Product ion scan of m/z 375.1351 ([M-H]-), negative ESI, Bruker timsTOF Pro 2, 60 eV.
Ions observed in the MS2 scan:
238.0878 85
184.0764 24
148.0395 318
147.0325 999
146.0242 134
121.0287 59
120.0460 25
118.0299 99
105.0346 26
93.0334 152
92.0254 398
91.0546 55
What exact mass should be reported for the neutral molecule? 376.1423. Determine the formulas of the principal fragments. 238.0878 C15H12NO2-; 147.0325 C8H5NO2-; 146.0242 C8H4NO2-; 121.0287 C7H5O2-; 118.0299 C7H4NO-; 93.0334 C6H5O-; 92.0254 C6H4O-; 91.0546 C7H7-. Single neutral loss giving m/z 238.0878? C7H7NO2. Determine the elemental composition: C22H20N2O4. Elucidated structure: O=C(NC(Cc1ccccc1)C(=O)O)c1cccc(OCc2cccnc2)c1. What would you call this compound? 3-phenyl-2-({3-[(pyridin-3-yl)methoxy]phenyl}formamido)propanoic acid.
